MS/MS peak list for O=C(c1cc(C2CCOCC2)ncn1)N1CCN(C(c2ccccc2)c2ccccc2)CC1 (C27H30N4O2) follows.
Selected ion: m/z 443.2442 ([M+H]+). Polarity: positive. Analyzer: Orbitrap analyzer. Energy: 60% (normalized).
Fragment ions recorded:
152.062 (11), 165.070 (14), 166.077 (5), 167.085 (100)
